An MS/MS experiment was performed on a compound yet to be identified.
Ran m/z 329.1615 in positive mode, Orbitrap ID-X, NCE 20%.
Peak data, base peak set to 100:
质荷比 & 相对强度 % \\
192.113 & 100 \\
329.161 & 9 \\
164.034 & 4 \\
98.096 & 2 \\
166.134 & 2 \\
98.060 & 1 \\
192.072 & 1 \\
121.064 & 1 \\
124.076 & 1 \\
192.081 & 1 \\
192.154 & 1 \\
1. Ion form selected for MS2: [M+H]+
2. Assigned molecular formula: C17H20N4O3
3. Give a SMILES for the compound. O=C(Nc1ccc2c(c1)OCO2)N1CCC(Cn2cccn2)CC1
